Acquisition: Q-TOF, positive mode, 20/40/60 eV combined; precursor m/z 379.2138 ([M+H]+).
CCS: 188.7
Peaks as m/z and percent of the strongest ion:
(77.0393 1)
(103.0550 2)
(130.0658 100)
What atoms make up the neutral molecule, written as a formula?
C22H26N4O2
The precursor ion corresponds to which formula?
C22H27N4O2+
Main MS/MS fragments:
130.0658 C9H8N+
SMILES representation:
CCN(CC(=O)Nc1cccc(C(=O)N(C)C)c1)Cc1ccc2[nH]ccc2c1
